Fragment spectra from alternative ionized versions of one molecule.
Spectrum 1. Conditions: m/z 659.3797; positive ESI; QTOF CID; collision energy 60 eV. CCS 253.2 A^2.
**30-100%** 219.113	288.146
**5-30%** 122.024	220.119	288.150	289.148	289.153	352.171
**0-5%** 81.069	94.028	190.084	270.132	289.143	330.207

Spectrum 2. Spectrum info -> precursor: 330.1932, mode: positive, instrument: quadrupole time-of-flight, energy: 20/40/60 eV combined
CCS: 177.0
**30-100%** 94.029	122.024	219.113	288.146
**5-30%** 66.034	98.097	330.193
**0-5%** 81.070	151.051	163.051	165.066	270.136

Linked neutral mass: 329.1862 from 659.3797 as [2M+H]+, 329.1859 from 330.1932 as [M+H]+
Deduce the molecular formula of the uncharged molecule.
C17H23N5O2
What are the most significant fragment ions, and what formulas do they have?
from the [M+H]+ precursor, 288.146 C14H18N5O2+; 219.113 C12H15N2O2+; 122.024 C6H4NO2+; 94.029 C5H4NO+; 66.034 C4H4N+
Inferred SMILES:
CC(C)Oc1cccc(C(=O)N2CCCC(Cn3cncn3)C2)n1
